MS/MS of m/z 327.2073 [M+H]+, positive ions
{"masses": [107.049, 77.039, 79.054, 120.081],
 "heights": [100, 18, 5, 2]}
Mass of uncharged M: 326.1994. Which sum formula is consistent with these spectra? C20H26N2O2. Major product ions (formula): 107.049 C7H7O+, 79.054 C6H7+, 77.039 C6H5+. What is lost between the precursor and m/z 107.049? C13H20N2O. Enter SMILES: CCCOc1ccc(CNc2cc(C(=O)NCC)ccc2C)cc1. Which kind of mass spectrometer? Bruker timsTOF Pro 2. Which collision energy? 60 eV. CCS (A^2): 182.8.
